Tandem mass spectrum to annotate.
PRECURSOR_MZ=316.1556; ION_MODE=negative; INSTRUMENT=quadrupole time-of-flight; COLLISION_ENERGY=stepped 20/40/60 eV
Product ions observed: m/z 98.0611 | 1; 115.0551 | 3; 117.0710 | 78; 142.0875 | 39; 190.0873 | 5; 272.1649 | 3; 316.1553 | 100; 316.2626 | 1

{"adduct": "[M-H]-", "formula": "C18H23NO4", "smiles": "C1CC(C(=O)N2CC(C(=O)O)C(c3ccccc3)C2)CC(C)O1"}
